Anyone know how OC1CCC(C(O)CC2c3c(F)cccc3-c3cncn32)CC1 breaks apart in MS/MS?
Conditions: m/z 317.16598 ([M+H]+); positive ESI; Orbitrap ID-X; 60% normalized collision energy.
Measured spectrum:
moderate [5-30%]: 175.06692 [C10H8FN2+], 174.05910 [C10H7FN2+], 148.05580, 135.06058 [C9H8F+], 93.06995 [C7H9+], 67.05427 [C5H7+] | major [above 30% of base peak]: 189.08258 [C11H10FN2+], 162.07155
